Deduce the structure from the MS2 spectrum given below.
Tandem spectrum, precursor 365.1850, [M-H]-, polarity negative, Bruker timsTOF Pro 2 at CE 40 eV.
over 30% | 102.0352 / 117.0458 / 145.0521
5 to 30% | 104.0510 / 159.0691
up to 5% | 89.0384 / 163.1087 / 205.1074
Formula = C18H22N8O
Smiles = CC(C)c1nc2n(n1)CC(NC(=O)Cn1nnc(-c3ccccc3)n1)CC2
